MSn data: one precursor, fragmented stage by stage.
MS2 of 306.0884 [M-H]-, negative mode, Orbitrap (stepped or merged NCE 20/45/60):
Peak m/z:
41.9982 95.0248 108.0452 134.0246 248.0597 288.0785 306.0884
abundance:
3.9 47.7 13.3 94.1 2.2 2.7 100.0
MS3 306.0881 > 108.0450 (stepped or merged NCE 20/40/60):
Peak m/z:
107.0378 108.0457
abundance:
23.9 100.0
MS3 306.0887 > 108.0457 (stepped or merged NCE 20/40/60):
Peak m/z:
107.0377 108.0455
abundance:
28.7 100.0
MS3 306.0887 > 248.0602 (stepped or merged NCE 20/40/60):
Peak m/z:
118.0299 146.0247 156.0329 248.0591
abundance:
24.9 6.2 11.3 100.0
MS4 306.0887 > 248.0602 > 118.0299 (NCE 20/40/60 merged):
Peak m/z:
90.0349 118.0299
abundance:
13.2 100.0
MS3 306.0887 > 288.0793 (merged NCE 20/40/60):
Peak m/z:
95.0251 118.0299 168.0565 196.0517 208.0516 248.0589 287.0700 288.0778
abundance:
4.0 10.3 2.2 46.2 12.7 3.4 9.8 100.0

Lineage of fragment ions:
C17H12N3O3- -(C11H6N2O2)-> C6H6NO-
C17H12N3O3- -(C11H6N2O2)-> C6H6NO-
C17H12N3O3- -(H2O)-> C17H10N3O2-
- What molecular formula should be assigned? C17H13N3O3
- Give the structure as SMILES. O=C(Nc1ccccc1O)c1cccc(Oc2cnccn2)c1
